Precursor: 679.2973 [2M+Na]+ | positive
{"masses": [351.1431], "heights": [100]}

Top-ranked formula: C17H20N4O3. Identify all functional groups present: amide; pyridine; morpholine. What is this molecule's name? 2-cyclobutyl-N-[6-(morpholin-4-yl)pyridin-3-yl]-1,3-oxazole-4-carboxamide. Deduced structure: O=C(Nc1ccc(N2CCOCC2)nc1)c1coc(C2CCC2)n1. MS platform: Bruker timsTOF Pro 2. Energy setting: 40 eV. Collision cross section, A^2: 275.2.
